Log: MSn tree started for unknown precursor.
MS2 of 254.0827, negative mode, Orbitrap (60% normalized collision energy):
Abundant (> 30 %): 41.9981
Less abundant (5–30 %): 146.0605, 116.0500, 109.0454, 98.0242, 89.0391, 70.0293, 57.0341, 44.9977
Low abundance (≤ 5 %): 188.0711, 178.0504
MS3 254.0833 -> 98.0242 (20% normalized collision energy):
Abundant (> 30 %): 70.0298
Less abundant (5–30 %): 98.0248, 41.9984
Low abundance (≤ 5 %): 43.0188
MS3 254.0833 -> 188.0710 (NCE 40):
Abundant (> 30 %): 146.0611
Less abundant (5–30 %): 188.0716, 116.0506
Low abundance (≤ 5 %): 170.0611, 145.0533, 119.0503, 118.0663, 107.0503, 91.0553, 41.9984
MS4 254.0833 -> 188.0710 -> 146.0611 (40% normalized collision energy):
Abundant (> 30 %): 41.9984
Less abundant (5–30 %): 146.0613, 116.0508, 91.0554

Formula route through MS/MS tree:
C12H13FNO4- -(C8H9FO2)-> C4H4NO2-
C12H13FNO4- -(CH3FO2)-> C11H10NO2- -(C2H2O)-> C9H8NO-
Note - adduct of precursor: [M-H]-. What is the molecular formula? C12H14FNO4. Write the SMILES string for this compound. Cc1ccc(F)c(C(=O)NCC(C)(O)C(=O)O)c1.
